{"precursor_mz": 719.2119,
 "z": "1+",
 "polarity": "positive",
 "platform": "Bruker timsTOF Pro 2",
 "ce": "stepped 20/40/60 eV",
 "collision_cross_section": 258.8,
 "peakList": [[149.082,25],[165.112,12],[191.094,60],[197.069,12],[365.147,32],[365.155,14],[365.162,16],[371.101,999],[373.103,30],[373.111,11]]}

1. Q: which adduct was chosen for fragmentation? [2M+Na]+
2. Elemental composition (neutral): C20H16N2O4
3. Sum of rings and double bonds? 14
4. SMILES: O=C(Cc1c[nH]c2ccccc12)NCc1c(C(=O)O)oc2ccccc12
